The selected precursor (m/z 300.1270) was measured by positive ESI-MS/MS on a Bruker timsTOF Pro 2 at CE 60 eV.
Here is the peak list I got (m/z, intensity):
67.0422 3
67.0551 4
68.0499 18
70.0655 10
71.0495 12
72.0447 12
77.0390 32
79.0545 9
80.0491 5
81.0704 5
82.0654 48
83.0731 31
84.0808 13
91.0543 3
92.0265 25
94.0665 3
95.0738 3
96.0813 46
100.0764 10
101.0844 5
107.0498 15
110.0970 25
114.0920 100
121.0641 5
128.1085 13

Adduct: [M+H]+
Neutral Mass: 299.1191
Precursor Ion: C14H22NO4S+
Fragments: 114.0920 C6H12NO+, 96.0813 C6H10N+, 82.0654 C5H8N+
Diagnostic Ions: 84.0808 = tetrahydropyridinium (piperidine type), 77.0390 = phenyl
Formula: C14H21NO4S
Rdbe: 5
Groups: alcohol, methoxy, tertiary amine, benzene ring, piperidine
Smiles: COc1cccc(S(=O)(=O)CCN2CCC(O)CC2)c1
